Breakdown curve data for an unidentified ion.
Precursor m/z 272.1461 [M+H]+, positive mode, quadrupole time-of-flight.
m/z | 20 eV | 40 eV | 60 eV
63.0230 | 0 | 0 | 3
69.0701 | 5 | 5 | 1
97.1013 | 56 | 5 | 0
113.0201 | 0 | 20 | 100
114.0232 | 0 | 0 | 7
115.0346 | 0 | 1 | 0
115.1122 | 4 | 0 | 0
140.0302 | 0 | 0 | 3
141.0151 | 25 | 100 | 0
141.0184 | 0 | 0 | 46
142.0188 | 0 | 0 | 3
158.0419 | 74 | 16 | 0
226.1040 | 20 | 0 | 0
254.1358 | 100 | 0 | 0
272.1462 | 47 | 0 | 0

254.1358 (C14H18F2NO+) is most intense at low collision energy but is overtaken by 113.0201 (C6H3F2+) at high collision energy.
{"fragments": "254.1358 C14H18F2NO+; 226.1040 C12H14F2NO+; 158.0419 C7H6F2NO+; 141.0151 C7H3F2O+; 113.0201 C6H3F2+; 97.1013 C7H13+", "formula": "C14H19F2NO2", "smiles": "N(C(=O)c1ccc(F)c(F)c1)C(CCO)C(C)(C)C"}
